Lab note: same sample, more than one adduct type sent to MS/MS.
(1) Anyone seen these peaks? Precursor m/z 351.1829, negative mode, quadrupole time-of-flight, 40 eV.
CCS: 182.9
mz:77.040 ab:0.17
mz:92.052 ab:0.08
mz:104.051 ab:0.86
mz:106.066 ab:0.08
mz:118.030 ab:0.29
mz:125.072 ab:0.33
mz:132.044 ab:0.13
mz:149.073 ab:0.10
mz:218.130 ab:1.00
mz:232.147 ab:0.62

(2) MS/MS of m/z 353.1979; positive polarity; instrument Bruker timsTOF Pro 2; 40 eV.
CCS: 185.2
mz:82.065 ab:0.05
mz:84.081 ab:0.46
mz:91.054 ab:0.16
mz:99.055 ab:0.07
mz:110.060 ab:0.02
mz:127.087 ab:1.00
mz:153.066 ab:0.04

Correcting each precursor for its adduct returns 352.1902 from 351.1829 as [M-H]-; 352.1906 from 353.1979 as [M+H]+.
Question: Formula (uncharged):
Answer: C20H24N4O2
Question: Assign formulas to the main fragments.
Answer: from the [M+H]+ precursor, 127.087 C6H11N2O+; 99.055 C4H7N2O+; 91.054 C7H7+; 84.081 C5H10N+; 82.065 C5H8N+
Question: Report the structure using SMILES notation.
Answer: O=C(NCc1ccccc1)NC1CCN(C(=O)Nc2ccccc2)CC1
Question: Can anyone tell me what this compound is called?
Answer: 4-[(benzylcarbamoyl)amino]-N-phenylpiperidine-1-carboxamide
